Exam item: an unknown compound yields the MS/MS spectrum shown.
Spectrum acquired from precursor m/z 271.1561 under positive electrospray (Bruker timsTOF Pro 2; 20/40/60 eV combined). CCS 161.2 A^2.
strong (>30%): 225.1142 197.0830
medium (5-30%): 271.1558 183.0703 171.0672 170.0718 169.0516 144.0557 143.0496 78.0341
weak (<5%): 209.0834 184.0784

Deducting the [M+H]+ adduct from the precursor gives 271.1561 - 1.0073 = 270.1488 Da.
16 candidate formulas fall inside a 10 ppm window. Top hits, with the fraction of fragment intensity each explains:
C15H18N4O +2.8 ppm, 98%
C7H22N6O3S +5.2 ppm, 92%
C14H22O5 +7.8 ppm, 86%
C8H15FN10 +8.5 ppm, 98%
Coverage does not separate C15H18N4O from C8H15FN10; the formula is C15H18N4O (+2.8 ppm, RDBE 9).
Annotated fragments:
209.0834 C12H9N4+, loss of C3H10O
197.0830 C11H9N4+, loss of C4H10O
171.0672 C9H7N4+, loss of C6H12O
170.0718 C10H8N3+, loss of C5H11NO
169.0516 C9H5N4+, loss of C6H14O
144.0557 C8H6N3+, loss of C7H13NO
78.0341 C5H4N+, loss of C10H15N3O
Compound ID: 2-(3-ethoxypiperidin-1-yl)imidazo[1,2-a]pyridine-3-carbonitrile; molecular formula C15H18N4O; SMILES CCOC1CCCN(c2nc3ccccn3c2C#N)C1
Stereochemistry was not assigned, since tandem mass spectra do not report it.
